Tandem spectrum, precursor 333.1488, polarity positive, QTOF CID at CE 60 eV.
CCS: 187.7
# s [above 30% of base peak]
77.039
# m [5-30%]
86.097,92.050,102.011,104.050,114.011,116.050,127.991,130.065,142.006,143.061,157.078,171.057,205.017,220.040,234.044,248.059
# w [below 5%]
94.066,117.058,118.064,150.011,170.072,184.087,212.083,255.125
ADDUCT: [M+H]+
FORMULA: C17H21ClN4O
RDBE: 9
GROUPS: tertiary amine; aniline nitrogen; benzene ring; piperazine; aryl chloride
SMILES: CCCN1CCN(c2cnn(-c3ccccc3)c(=O)c2Cl)CC1
